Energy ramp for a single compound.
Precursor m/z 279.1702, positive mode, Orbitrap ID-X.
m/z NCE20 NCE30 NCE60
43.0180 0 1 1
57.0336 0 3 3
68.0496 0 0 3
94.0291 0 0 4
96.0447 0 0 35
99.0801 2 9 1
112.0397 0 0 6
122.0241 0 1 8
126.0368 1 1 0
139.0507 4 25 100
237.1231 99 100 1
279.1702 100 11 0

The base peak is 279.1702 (C15H23N2O3+) when the collision energy is low and 139.0507 (C6H7N2O2+) when it is high.
ADDUCT	[M+H]+
FORMULA	C15H22N2O3
SMILES	C(C)(C)Oc1cncc(C(=O)NC2(C)CCCOC2)c1
